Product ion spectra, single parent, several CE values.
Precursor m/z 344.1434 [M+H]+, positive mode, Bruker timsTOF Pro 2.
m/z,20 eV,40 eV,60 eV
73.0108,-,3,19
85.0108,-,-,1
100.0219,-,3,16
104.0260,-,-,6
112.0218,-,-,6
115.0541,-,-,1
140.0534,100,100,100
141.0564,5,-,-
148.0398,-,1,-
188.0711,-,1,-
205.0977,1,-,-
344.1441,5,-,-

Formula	C18H21N3O2S
Smiles	Cc1cnc(C(C)(C)NC(=O)c2ccc(C(=O)NC3CC3)cc2)s1
